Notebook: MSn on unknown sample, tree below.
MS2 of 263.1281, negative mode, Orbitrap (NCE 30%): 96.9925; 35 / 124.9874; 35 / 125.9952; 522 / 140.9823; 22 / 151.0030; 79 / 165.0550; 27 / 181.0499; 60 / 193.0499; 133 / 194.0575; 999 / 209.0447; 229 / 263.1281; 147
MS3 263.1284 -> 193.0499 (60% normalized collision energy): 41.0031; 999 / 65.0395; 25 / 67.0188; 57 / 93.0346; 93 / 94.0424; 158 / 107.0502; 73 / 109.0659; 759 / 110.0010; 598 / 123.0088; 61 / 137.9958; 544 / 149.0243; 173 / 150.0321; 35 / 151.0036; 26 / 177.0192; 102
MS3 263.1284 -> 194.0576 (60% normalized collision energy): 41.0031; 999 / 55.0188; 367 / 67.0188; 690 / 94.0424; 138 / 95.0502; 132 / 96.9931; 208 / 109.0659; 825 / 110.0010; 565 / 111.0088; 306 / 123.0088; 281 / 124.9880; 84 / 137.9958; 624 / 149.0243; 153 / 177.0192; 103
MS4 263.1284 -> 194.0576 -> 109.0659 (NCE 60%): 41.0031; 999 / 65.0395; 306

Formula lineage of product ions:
C15H19O4- -(C5H10)-> C10H9O4-
C15H19O4- -(C5H9)-> C10H10O4- -(C3HO3)-> C7H9O-
Question: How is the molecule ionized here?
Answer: [M-H]-
Question: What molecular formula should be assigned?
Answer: C15H20O4
Question: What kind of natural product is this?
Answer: Terpenoids / Meroterpenoids / Polyprenylated cyclic polyketides (Hop meroterpenoids)
Question: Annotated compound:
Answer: hulupinic acid
Question: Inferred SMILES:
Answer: CC(C)=CCC1(CC=C(C)C)C(=O)C(O)=C(O)C1=O
